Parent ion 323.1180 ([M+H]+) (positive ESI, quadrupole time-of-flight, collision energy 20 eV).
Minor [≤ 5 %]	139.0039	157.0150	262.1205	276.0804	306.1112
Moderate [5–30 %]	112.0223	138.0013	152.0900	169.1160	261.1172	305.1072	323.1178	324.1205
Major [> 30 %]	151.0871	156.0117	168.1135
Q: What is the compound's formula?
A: C14H18N4O3S
Q: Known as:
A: 2-(2-{[1-methyl-5-(propan-2-yl)-1H-pyrazol-3-yl]formamido}ethyl)-1,3-thiazole-4-carboxylic acid
Q: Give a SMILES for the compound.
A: C(=O)(NCCc1nc(C(=O)O)cs1)c1cc(C(C)C)n(C)n1
